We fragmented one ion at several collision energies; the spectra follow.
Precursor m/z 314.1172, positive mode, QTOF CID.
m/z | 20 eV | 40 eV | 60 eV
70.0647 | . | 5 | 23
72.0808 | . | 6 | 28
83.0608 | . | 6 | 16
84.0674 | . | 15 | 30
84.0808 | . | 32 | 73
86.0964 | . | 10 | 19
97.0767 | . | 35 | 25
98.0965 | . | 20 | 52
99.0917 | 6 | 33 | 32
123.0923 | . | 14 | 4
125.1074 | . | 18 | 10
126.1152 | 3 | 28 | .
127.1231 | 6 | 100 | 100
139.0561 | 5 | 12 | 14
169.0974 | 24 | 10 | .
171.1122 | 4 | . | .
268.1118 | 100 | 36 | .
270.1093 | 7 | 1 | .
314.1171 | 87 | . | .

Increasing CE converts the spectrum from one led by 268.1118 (C12H18N3O2S+) to one led by 127.1231 (C7H15N2+).
Precursor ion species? [M+H]+. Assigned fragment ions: 268.1118 C12H18N3O2S+; 169.0974 C8H13N2O2+; 127.1231 C7H15N2+; 126.1152 C7H14N2+; 125.1074 C7H13N2+; 123.0923 C7H11N2+; 99.0917 C5H11N2+; 98.0965 C6H12N+. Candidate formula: C13H19N3O4S. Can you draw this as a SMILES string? CCC(C(=O)O)N1CCN(S(=O)(=O)c2cccnc2)CC1. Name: 2-[4-(pyridine-3-sulfonyl)piperazin-1-yl]butanoic acid.
